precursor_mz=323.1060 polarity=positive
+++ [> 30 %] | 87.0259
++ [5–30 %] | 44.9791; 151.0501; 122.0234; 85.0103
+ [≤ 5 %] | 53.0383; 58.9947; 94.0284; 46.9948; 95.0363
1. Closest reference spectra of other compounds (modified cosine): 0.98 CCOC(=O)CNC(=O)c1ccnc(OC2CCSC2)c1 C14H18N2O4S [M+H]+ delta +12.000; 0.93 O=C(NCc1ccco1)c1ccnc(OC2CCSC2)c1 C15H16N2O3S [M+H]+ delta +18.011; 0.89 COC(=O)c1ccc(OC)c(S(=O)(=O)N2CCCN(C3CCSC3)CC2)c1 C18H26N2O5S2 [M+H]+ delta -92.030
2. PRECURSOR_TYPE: [M+H]+
3. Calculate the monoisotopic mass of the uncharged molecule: 322.0987
4. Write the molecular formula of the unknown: C15H18N2O4S
5. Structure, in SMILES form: COC(=O)C1CN(C(=O)c2ccnc(OC3CCSC3)c2)C1
6. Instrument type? Orbitrap ID-X
7. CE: 60% (normalized)
